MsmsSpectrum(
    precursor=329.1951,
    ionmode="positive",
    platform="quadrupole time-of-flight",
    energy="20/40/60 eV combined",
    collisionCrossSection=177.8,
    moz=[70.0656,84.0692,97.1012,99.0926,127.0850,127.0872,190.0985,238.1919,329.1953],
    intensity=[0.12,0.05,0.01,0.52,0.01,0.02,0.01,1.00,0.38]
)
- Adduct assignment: [M+Na]+
- Molecular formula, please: C16H26N4O2
- What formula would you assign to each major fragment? 238.1919 C13H24N3O+; 99.0926 C5H11N2+; 84.0692 C4H8N2+; 70.0656 C4H8N+
- Identify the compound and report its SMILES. CC1(CNC(=O)N2CCN(Cc3ccon3)CC2)CCCC1
